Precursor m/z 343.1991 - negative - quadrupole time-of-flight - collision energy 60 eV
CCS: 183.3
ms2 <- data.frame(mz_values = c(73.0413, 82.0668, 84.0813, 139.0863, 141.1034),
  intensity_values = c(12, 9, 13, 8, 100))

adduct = [M+HCOO]-
formula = C14H26N4O3
name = 2-({[(cyclopentylcarbamoyl)methyl]carbamoyl}amino)-N,N-diethylacetamide
smiles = CCN(CC)C(=O)CNC(=O)NCC(=O)NC1CCCC1
